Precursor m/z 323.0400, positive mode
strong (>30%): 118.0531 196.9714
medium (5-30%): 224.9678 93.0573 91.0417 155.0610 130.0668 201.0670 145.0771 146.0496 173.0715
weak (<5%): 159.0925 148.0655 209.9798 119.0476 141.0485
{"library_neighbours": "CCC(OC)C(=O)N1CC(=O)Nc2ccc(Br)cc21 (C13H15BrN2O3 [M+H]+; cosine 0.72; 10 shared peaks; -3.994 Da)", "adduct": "[M+H]+", "formula": "C14H15BrN2O2", "precursor_ion": "C14H16BrN2O2+", "smiles": "c12cc(Br)ccc1N(C(=O)C1CC1CC)CC(=O)N2", "instrument": "Bruker timsTOF Pro 2", "collision_energy": "60 eV"}
